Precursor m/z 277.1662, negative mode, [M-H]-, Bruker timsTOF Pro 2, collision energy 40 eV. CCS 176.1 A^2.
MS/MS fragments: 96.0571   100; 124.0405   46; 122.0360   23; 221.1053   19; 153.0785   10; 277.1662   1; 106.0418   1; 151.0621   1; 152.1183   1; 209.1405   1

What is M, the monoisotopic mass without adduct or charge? 278.1743. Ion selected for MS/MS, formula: C14H21N4O2-. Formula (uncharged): C14H22N4O2. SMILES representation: Cc1cc(NC(=O)CNC(=O)C2CC2)n(C(C)(C)C)n1.
